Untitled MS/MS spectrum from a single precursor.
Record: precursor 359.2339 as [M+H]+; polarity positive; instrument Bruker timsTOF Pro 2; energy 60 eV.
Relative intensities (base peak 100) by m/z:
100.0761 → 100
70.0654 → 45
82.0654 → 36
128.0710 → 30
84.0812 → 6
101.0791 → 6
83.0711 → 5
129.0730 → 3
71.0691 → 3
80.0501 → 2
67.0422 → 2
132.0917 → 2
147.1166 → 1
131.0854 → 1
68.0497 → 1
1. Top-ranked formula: C21H30N2O3
2. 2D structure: CC(C)(C)c1ccc(C2CCCN2C(=O)CN2CCCC2C(=O)O)cc1
